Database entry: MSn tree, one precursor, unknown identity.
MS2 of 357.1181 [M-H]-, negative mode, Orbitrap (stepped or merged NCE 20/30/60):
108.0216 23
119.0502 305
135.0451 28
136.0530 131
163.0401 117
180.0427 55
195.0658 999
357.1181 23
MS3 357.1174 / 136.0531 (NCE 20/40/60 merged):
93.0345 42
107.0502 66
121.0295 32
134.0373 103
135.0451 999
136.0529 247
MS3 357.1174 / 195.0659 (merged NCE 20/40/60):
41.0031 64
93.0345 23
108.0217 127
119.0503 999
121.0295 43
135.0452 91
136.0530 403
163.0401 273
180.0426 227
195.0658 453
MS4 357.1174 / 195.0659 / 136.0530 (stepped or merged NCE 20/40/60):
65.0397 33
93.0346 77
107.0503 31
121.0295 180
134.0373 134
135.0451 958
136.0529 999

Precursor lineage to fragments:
C16H21O9-, minus C8H13O7 gives C8H8O2-
C16H21O9-, minus C6H10O5 gives C10H11O4-, minus C2H3O2 gives C8H8O2-
FORMULA	C16H22O9
CLASS	Organic oxygen compounds > Organooxygen compounds > Carbohydrates and carbohydrate conjugates
SMILES	COc1c(CCC(=O)O)cccc1OC1OC(CO)C(O)C(O)C1O
